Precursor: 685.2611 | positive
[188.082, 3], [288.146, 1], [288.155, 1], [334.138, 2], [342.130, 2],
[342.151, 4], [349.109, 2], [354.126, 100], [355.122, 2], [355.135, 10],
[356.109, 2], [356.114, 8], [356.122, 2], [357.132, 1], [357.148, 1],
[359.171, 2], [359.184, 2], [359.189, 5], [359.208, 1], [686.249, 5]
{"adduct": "[2M+Na]+", "formula": "C17H21N3O2S", "smiles": "CSc1ccc(CNC(=O)CCc2c(C)nc(=O)[nH]c2C)cc1", "instrument": "Bruker timsTOF Pro 2", "collision_energy": "stepped 20/40/60 eV", "ccs": "249.4"}
